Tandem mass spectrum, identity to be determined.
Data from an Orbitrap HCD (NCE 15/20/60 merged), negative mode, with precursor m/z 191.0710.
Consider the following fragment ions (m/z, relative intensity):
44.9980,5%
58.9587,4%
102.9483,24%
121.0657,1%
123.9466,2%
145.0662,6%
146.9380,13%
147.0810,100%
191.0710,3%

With [M-H]- as the ion type, we get M = 191.0710 + 1.0073 = 192.0783.
Mass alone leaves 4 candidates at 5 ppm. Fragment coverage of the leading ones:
C9H14F2S -0.8 ppm, 0%
C11H12O3 -1.9 ppm, 73%
C6H13ClN4O +2.5 ppm, 1%
C5H13N4O2P +3.5 ppm, 69%
The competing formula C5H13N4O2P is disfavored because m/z 145.0662, explained by C11H12O3 as C10H9O-, is not a subformula ion of it.
We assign C11H12O3, which fits the MS/MS peaks best (-1.9 ppm; RDBE = 6).
Fragment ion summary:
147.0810 C10H11O-, loss of carbon dioxide (CO2)
145.0662 C10H9O-, loss of formic acid (or H2O + CO) (CH2O2)
44.9980 CHO2-, loss of C10H10O
The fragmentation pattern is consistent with Cc1cc2c(cc1C)C(C(=O)O)CO2, formula C11H12O3.
